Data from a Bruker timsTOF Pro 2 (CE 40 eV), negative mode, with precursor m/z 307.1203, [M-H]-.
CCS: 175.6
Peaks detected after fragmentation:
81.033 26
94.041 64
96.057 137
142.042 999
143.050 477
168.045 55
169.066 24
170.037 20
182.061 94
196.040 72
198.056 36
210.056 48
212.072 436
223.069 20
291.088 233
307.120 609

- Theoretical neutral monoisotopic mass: 308.1273
- Which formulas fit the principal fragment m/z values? 291.088 C16H11N4O2-; 212.072 C13H10NO2-; 196.040 C12H6NO2-; 182.061 C12H8NO-; 168.045 C11H6NO-; 143.050 C10H7O-; 96.057 C4H6N3-; 94.041 C4H4N3-
- Which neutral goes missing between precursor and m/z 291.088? CH4
- Which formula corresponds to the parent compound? C17H16N4O2
- Functional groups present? amide; phenol; benzene ring
- Identify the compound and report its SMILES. n1ncn2c1C(C)N(C(=O)c1cccc3cc(O)ccc13)CC2
